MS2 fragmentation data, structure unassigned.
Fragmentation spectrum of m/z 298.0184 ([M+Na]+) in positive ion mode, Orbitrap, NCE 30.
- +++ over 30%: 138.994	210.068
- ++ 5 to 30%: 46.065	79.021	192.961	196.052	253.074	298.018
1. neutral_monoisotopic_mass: 275.0286
2. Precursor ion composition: C10H13NNaO4S2+
3. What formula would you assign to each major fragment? 138.994 C2H5NO4S+
4. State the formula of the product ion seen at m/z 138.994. C2H5NO4S+
5. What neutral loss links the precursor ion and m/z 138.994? C8H8NaS
6. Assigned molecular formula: C10H13NO4S2
7. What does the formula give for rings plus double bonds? 5
8. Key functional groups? carboxylic acid, sulfonamide, pyrrolidine, thiophene
9. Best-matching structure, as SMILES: S(=O)(=O)(c1ccc(C)s1)N1CCCC1C(=O)O
